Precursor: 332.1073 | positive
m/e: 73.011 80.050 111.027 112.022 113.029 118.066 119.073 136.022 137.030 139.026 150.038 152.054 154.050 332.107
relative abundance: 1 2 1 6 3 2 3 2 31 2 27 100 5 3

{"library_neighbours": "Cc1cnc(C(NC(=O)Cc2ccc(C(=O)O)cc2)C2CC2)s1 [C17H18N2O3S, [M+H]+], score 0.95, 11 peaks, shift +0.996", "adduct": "[M+H]+", "candidate_formulas": "C16H17N3O3S (+2.9 ppm), C13H21N3O3S2 (-7.3 ppm), C17H18NO4P (+8.1 ppm), C11H21ClF2N3O2P (-8.4 ppm); 66 CHNOPSFCl formulas within 10 ppm", "formula": "C16H17N3O3S", "fragments": "152.054 C8H10NS+; 150.038 C8H8NS+; 137.030 C7H7NS+; 113.029 C5H7NS+; 112.022 C5H6NS+", "smiles": "Cc1csc(C(NC(=O)c2ccc(C(=O)O)c(C)n2)C2CC2)n1", "instrument": "Bruker timsTOF Pro 2", "collision_energy": "stepped 20/40/60 eV", "ccs": "179.4"}
